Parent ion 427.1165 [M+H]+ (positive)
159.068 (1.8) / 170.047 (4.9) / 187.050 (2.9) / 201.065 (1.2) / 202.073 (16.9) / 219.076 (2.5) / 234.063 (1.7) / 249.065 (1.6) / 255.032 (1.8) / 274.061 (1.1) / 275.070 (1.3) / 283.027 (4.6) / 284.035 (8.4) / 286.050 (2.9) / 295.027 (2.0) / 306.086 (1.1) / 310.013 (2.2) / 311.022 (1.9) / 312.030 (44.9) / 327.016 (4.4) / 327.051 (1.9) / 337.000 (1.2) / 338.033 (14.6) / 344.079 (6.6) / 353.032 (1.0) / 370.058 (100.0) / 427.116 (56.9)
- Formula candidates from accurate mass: C21H19ClN4O4 (-0.6 ppm), C19H15FN6O5 (+1.0 ppm), C19H24ClN2O5P (-4.5 ppm); 135 CHNOPSFCl formulas within 5 ppm
- Composition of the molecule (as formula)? C21H19ClN4O4
- Which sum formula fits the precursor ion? C21H20ClN4O4+
- Which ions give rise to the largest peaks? 370.058 C18H13ClN3O4+; 344.079 C17H15ClN3O3+; 338.033 C17H9ClN3O3+
- What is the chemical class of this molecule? Quinolines and derivatives / Quinoline carboxamides
- Structure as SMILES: COc1cc2nccc(Oc3ccc(NC(=O)NC4CC4)c(Cl)c3)c2cc1C(N)=O
- Which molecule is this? Lenvatinib
- Instrument: Orbitrap ID-X
- Energy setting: merged NCE 20/45/60
